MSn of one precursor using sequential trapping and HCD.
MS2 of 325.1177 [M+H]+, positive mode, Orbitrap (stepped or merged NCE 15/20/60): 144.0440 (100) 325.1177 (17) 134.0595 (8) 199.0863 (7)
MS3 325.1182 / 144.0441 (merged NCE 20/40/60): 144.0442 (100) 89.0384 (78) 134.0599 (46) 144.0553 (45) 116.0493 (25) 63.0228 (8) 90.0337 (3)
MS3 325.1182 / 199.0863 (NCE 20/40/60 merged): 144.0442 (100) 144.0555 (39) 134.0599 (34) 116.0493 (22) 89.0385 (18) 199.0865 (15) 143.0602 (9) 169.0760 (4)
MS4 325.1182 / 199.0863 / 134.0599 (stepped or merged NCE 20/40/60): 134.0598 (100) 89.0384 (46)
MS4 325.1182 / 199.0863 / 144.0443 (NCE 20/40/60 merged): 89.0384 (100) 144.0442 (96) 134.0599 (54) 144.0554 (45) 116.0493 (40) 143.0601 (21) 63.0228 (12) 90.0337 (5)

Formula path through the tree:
C18H17N2O4+, minus C9H11NO3 gives C9H6NO+
C18H17N2O4+, minus C6H6O3 gives C12H11N2O+, minus C4H3N gives C8H8NO+
C18H17N2O4+, minus C6H6O3 gives C12H11N2O+, minus C3H5N gives C9H6NO+
1. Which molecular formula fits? C18H16N2O4
2. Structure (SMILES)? Cc1cc(OC2CN(C(=O)c3ccc4[nH]ccc4c3)C2)cc(=O)o1
